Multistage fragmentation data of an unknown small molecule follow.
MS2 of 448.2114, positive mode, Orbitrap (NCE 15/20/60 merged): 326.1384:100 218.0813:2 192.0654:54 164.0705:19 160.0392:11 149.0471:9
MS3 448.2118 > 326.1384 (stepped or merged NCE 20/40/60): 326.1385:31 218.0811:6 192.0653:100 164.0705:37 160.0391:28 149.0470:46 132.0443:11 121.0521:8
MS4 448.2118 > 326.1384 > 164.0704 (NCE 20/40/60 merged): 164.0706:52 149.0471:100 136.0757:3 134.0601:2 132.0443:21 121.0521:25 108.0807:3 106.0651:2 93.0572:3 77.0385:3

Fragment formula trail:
C27H30NO5+ -(C8H10O)-> C19H20NO4+ -(C10H10O2)-> C9H10NO2+
Q: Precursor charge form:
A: [M+H]+
Q: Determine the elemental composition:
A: C27H29NO5
Q: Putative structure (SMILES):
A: CCOc1ccc(C2C(C(=O)OC)=C(C)NC3=C2C(=O)CC(c2ccc(OC)cc2)C3)cc1
